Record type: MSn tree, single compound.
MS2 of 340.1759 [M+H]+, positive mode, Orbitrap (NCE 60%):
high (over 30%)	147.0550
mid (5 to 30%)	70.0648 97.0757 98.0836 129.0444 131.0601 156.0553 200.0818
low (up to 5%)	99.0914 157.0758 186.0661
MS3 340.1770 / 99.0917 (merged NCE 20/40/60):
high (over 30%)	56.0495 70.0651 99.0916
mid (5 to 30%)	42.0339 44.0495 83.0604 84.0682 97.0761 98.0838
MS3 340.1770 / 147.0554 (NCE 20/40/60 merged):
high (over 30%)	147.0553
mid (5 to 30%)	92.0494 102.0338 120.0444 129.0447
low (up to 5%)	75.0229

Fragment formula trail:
C18H22N5O2+, minus C13H11N3O2 gives C5H11N2+
1. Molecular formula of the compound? C18H21N5O2
2. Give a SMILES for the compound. C=CCNC(=O)CN1CCN(C(=O)c2nccc3cccnc23)CC1
